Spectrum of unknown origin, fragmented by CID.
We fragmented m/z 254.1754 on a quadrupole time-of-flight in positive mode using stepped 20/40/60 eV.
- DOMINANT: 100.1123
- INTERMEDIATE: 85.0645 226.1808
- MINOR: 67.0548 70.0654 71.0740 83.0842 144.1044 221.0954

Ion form [M+H-NH3]+; neutral M computed as 254.1754 + 16.0193 = 270.1947.
Got 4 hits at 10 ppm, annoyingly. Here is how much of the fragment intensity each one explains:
C14H26N2O3 +1.2 ppm, 99%
C7H23FN8O2 +6.9 ppm, 98%
C12H23FN6 -8.0 ppm, 85%
Equal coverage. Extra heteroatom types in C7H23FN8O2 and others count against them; C14H26N2O3 stands (+1.2 ppm, RDBE 3).
Fragment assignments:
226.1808 C13H24NO2+, loss of carbon monoxide (CO)
100.1123 C6H14N+, loss of C8H10O3
85.0645 C5H9O+, loss of C9H15NO2
70.0654 C4H8N+, loss of C10H16O3
Fragment-to-structure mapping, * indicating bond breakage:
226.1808 *C(CC)(NC(=O)CC1CCCCO1)C(C)C
100.1123 *NC(*)(CC)C(C)C
85.0645 *C1CCCCO1
ID: CCC(NC(=O)CC1CCCCO1)(C(N)=O)C(C)C  FORMULA: C14H26N2O3
